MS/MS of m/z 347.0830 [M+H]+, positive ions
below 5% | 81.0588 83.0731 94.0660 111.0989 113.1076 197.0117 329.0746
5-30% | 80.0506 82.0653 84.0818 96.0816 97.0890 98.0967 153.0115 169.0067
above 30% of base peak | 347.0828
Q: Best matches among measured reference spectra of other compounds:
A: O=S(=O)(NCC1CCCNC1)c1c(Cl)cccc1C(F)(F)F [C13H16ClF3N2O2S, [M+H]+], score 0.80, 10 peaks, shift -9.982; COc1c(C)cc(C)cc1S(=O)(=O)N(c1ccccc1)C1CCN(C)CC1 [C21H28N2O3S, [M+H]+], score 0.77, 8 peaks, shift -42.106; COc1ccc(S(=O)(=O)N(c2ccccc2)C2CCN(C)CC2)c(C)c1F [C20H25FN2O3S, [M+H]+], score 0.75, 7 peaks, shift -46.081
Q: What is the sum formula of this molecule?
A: C14H19ClN2O4S
Q: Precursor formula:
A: C14H20ClN2O4S+
Q: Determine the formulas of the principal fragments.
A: 98.0967 C6H12N+; 97.0890 C6H11N+; 96.0816 C6H10N+; 82.0653 C5H8N+; 80.0506 C5H6N+
Q: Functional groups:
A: carboxylic acid; tertiary amine; sulfonamide; benzene ring; pyrrolidine; aryl chloride
Q: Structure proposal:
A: Cc1c(Cl)cc(C(=O)O)cc1S(=O)(=O)NCC1CCN(C)C1
Q: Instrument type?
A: Bruker timsTOF Pro 2
Q: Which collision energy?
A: 40 eV
Q: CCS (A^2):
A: 177.6
